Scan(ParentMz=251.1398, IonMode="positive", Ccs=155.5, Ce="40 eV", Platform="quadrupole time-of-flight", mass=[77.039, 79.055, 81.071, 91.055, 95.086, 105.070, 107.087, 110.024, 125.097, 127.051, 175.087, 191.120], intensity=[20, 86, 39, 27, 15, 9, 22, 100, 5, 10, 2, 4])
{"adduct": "[M+H]+", "formula": "C13H18N2O3", "groups": "amide", "smiles": "Cc1cc(C(=O)NC2CCOC23CCCC3)no1"}
